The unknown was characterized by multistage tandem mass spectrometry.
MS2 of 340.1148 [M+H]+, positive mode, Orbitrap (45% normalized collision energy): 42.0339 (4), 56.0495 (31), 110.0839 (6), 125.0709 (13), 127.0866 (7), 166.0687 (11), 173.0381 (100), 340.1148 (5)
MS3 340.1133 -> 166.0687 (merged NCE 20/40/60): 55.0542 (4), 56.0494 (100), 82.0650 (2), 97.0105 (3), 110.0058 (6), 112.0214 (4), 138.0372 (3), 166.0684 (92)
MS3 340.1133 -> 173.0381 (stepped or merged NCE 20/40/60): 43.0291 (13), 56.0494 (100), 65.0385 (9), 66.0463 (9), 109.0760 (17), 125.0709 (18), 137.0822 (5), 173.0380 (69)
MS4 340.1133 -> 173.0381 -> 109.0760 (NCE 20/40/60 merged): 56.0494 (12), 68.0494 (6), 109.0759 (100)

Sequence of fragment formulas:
C15H22N3O2S2+ -(C6H10N2O2S)-> C9H12NS+
C15H22N3O2S2+ -(C9H13NS)-> C6H9N2O2S+ -(O2S)-> C6H9N2+
Which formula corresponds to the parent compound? C15H21N3O2S2. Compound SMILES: Cc1nn(C)c(C)c1S(=O)(=O)N1CCC(c2ccsc2)CC1.
